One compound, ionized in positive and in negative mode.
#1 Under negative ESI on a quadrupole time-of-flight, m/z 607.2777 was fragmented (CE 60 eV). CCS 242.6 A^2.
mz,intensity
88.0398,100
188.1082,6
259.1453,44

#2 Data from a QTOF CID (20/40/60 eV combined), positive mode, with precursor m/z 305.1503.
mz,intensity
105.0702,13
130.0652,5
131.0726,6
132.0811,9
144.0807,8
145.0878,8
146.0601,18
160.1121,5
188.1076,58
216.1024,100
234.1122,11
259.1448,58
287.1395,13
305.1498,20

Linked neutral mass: 304.1425 from 607.2777 as [2M-H]-; 304.1430 from 305.1503 as [M+H]+
{"formula": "C16H20N2O4", "fragments": "from the [2M-H]- precursor, 259.1453 C15H19N2O2-; 188.1082 C12H14NO-; 88.0398 C3H6NO2-", "smiles": "Cc1ccc(N2CCC(C(=O)N(C)CC(=O)O)C2=O)cc1C"}
